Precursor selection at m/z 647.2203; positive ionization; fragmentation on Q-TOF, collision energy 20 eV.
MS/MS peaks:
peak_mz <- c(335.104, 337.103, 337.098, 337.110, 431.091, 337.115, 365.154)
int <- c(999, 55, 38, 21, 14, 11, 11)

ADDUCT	[2M+Na]+
NEUTRAL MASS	312.1144
FORMULA	C14H20N2O4S
FRAGMENTS	335.104 C14H20N2NaO4S+
